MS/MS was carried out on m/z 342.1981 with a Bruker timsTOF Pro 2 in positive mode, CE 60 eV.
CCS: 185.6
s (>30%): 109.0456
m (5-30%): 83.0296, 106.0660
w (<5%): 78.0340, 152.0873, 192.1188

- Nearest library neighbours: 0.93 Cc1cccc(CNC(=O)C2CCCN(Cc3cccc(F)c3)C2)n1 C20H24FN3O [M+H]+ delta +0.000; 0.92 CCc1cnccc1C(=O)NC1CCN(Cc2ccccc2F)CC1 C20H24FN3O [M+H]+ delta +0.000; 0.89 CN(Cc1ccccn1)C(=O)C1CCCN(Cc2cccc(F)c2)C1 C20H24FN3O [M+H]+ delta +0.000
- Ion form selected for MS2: [M+H]+
- neutral_monoisotopic_mass: 341.1903
- Assigned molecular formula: C20H24FN3O
- Determine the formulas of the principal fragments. 109.0456 C7H6F+
- Write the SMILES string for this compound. CC(NC(=O)C1CCCN(Cc2cccc(F)c2)C1)c1ccccn1
